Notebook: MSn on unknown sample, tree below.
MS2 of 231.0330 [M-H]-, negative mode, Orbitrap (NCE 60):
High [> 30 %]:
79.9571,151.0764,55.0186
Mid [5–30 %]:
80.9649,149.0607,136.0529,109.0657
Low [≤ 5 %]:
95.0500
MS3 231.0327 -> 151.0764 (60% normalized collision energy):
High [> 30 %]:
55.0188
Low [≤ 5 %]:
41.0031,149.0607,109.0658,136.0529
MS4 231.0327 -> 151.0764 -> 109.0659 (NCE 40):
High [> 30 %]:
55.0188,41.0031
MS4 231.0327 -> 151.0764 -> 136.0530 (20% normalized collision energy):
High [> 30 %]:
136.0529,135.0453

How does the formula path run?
C9H11O5S- -(O3S)-> C9H11O2- -(C2H2O)-> C7H9O-
C9H11O5S- -(O3S)-> C9H11O2- -(CH3)-> C8H8O2-
Which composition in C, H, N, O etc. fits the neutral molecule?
C9H12O5S
Give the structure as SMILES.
Cc1cc(OS(=O)(=O)O)c(C)c(O)c1C
